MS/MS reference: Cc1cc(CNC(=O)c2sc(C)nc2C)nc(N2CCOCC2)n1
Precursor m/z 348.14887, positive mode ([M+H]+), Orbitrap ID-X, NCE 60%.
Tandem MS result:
mass = [140.01599, 112.02107, 118.03162, 70.99456, 163.03197, 88.02100, 114.05436, 56.04911, 90.03666, 86.05959, 59.98991, 70.02831, 100.07521, 119.05977, 81.03304, 160.04233, 208.13199, 192.11333, 61.01038, 44.97921]
relInt = [100, 63, 49, 17, 8, 7, 6, 6, 6, 6, 5, 5, 4, 4, 3, 3, 3, 3, 3, 3]
label = ["C6H6NOS+", "C5H6NS+", "", "", "", "", "", "C3H6N+", "", "C4H8NO+", "", "C3H4NO+", "", "C7H7N2+", "", "", "", "", "", ""]
